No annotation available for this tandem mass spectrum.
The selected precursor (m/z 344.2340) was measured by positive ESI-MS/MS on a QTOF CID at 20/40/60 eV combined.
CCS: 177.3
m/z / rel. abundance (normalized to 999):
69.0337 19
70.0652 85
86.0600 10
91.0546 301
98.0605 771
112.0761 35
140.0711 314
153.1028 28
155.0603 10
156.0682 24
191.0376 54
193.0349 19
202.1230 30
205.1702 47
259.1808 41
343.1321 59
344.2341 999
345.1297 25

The [M+H]+ assignment implies a neutral mass of 344.2340 - 1.0073 = 343.2267 Da.
Filtering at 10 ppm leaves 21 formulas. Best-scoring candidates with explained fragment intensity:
C17H30FN3O3 -1.2 ppm, 86%
C20H29N3O2 +2.2 ppm, 92%
C17H33N3O2S -7.6 ppm, 86%
The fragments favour C20H29N3O2 (+2.2 ppm; RDBE 8).
Candidate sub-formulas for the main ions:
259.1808 C16H23N2O+, loss of C4H7NO
205.1702 C13H21N2+, loss of C7H9NO2
140.0711 C7H10NO2+, loss of C13H20N2
112.0761 C6H10NO+, loss of C14H20N2O
98.0605 C5H8NO+, loss of C15H22N2O
91.0546 C7H7+, loss of C13H23N3O2; benzyl/tropylium
70.0652 C4H8N+, loss of C16H22N2O2; pyrrolinium (proline/pyrrolidine immonium)
Which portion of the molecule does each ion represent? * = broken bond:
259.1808 *CCC(=O)N1CCCN(Cc2ccccc2)CC1C
205.1702 *N1CCCN(Cc2ccccc2)CC1C
140.0711 *C(=O)CCN1CCCC1=O
112.0761 *CCN1CCCC1=O
Structure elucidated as CC1CN(Cc2ccccc2)CCCN1C(=O)CCN1CCCC1=O; its formula is C20H29N3O2.
